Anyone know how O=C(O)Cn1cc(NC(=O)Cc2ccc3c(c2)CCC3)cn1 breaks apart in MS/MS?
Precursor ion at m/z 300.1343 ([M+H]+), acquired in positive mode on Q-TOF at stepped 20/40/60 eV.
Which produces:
(91.055 26) = C7H7+
(96.056 12) = C4H6N3+
(116.062 17) = C9H8+
(129.070 23) = C10H9+
(131.086 95) = C10H11+
(142.062 18) = C5H8N3O2+
(254.130 45) = C15H16N3O+
(300.135 100) = C16H18N3O3+
Collision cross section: 180.9
